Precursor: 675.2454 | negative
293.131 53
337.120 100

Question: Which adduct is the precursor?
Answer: [2M-H]-
Question: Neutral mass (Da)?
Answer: 338.1267
Question: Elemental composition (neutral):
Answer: C19H18N2O4
Question: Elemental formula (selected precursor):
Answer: C38H35N4O8-
Question: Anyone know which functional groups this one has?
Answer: carboxylic acid, amide, lactam, benzene ring
Question: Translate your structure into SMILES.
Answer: O=C1CC(c2ccccc2)N(C(=O)c2ccc(C(=O)O)cc2)CCN1
Question: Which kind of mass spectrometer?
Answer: Bruker timsTOF Pro 2
Question: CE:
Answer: 20/40/60 eV combined
Question: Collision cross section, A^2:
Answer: 249.8
